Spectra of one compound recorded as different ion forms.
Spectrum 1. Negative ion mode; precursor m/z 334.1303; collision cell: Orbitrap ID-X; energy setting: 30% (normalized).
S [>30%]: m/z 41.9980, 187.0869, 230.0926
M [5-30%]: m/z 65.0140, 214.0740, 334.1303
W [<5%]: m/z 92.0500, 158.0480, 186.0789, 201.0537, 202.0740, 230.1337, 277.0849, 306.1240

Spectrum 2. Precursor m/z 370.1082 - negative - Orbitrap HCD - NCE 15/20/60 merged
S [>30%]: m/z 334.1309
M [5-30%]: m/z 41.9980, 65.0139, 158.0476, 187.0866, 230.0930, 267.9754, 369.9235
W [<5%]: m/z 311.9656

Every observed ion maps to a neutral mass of 335.1376 from 334.1303 as [M-H]-, 335.1388 from 370.1082 as [M+Cl]-.
1. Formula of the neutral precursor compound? C18H17N5O2
2. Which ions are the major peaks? from the [M-H]- precursor, 230.0926 C12H12N3O2-, 187.0869 C11H11N2O-, 65.0140 C3HN2-, 41.9980 CNO-
3. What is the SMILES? CCOc1cccc(-c2cc(C(=O)NN=Cc3cccnc3)[nH]n2)c1
4. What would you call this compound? 3-(3-ethoxyphenyl)-N'-(3-pyridinylmethylene)-1H-pyrazole-5-carbohydrazide
